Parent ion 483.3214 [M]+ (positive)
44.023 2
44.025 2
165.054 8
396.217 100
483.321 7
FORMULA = C29H43N2O4+
PRECURSOR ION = C29H43N2O4+
CLASS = Anilides
GROUPS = ester, amide, quaternary ammonium, benzene ring, long alkyl chain
SMILES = CCCCCCCCOc1ccccc1C(=O)Nc1ccc(C(=O)OCC[N+](C)(CC)CC)cc1
NAME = Otilonium
INSTRUMENT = Orbitrap ID-X
COLLISION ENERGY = NCE 30
